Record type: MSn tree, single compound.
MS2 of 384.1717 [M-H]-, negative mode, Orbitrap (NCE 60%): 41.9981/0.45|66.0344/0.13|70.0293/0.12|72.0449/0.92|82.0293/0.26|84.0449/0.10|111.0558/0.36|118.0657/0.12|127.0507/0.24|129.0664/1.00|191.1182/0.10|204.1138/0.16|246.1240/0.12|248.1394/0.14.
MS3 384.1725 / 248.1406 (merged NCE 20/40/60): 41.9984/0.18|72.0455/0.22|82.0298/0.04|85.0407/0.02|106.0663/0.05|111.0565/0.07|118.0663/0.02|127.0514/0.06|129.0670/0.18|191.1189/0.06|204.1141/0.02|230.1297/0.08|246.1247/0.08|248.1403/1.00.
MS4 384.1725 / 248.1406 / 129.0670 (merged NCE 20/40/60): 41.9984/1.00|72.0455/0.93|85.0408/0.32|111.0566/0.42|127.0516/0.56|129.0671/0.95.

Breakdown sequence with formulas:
C21H23FN3O3-, minus C8H5FO gives C13H18N3O2-, minus C8H9N gives C5H9N2O2-
- Provide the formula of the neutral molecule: C21H24FN3O3
- Structural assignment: CCc1cnccc1CNC(=O)C1CC(O)CN1C(=O)Cc1ccccc1F
